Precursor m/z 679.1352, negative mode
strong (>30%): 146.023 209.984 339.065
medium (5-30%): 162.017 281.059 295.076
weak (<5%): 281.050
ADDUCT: [2M-H]-
NEUTRAL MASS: 340.0705
FORMULA: C12H15F3N2O4S
INSTRUMENT: Bruker timsTOF Pro 2
COLLISION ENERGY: 40 eV
CCS: 235.0
